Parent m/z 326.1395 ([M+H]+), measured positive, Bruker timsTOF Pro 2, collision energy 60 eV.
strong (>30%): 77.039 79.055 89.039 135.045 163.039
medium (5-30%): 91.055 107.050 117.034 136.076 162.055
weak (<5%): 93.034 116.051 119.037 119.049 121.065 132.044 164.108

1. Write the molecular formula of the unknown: C19H19NO4
2. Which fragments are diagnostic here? 121.065 = methoxybenzyl, 107.050 = hydroxybenzyl, 91.055 = benzyl/tropylium, 77.039 = phenyl
3. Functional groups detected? carboxylic acid; amide; methoxy; benzene ring
4. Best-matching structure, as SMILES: COc1ccc2c(c1)N(C(=O)c1cccc(CC(=O)O)c1)CCC2
